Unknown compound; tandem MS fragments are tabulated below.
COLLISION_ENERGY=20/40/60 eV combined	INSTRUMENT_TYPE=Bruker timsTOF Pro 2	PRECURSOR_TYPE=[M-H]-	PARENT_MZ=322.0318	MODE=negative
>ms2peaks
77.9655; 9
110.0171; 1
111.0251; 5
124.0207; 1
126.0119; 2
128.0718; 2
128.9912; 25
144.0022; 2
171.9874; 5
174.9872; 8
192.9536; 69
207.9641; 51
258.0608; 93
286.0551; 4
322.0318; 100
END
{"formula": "C12H15ClFNO4S", "groups": "carboxylic acid; sulfonamide; benzene ring; aryl fluoride; aryl chloride", "smiles": "CC(C)(C)C(NS(=O)(=O)c1ccc(F)cc1Cl)C(=O)O", "name": "(2R)-2-(2-chloro-4-fluorobenzenesulfonamido)-3,3-dimethylbutanoic acid"}
